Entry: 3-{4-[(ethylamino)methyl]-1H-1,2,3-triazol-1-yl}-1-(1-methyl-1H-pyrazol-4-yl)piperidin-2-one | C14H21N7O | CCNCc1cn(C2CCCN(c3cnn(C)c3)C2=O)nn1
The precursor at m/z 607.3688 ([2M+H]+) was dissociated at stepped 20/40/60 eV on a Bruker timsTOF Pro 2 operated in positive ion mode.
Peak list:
108.0809 12
110.0723 4
150.1033 67
151.1240 4
178.0965 3
180.1133 2
221.1395 3
231.1247 11
276.1812 6
304.1886 100
CCS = 232.4
